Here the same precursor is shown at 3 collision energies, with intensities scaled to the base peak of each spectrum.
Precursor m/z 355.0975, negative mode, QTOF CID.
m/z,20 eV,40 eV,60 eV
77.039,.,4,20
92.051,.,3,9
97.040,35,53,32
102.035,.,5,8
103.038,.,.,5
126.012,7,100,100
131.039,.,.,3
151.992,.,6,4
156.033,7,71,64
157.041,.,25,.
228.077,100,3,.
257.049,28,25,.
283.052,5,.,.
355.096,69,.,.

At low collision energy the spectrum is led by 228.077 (C12H10N3O2-); at high energy, 126.012 (C6H5ClN-) takes over.
Adduct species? [M-H]-. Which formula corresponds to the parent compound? C18H17ClN4O2. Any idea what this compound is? N-(4-chlorophenyl)-2-{[(5-ethyl-1,3,4-oxadiazol-2-yl)methyl]amino}benzamide. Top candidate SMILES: CCc1nnc(CNc2ccccc2C(=O)Nc2ccc(Cl)cc2)o1.
